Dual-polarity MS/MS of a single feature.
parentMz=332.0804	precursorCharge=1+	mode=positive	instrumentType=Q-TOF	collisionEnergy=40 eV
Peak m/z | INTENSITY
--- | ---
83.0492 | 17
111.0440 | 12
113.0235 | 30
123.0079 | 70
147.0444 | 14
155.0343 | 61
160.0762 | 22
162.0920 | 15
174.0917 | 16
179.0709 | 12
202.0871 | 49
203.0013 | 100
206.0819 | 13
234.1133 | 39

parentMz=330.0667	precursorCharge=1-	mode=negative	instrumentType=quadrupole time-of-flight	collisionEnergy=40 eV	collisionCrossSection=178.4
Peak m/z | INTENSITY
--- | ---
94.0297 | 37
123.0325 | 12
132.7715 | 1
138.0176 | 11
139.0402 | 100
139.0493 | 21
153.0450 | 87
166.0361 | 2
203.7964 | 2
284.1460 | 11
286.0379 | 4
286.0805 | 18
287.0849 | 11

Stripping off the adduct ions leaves 331.0731 from 332.0804 as [M+H]+; 331.0740 from 330.0667 as [M-H]-.
1. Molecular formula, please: C13H17NO7S
2. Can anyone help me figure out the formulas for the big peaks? from the [M-H]- precursor, 286.0379 C11H12NO6S-; 139.0402 C7H7O3-; 94.0297 C5H4NO-
3. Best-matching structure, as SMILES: COC(=O)c1cc(S(=O)(=O)N2CCCC(C(=O)O)C2)oc1C
